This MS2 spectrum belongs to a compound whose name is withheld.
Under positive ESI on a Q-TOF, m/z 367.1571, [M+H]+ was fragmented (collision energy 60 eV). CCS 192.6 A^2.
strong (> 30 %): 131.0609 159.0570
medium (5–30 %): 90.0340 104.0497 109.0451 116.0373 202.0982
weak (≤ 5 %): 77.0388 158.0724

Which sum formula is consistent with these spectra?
C20H19FN4O2
Which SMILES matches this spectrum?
Cn1cnc2cc(C(=O)NC3CCN(Cc4ccc(F)cc4)C3=O)ccc21
